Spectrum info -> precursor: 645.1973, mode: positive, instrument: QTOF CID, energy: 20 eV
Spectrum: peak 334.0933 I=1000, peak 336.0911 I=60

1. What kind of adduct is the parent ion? [2M+Na]+
2. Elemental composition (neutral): C14H18ClN3O3
3. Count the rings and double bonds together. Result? 7
